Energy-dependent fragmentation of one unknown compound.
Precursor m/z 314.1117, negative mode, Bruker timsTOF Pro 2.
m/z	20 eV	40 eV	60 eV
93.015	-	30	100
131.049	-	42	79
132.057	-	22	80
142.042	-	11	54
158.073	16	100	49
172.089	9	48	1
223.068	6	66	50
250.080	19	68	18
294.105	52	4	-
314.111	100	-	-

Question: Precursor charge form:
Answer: [M-H]-
Question: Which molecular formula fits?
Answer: C17H15F2N3O
Question: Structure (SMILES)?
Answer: Fc1ccc(C2CN(c3nc4ccccc4[nH]3)CCO2)c(F)c1
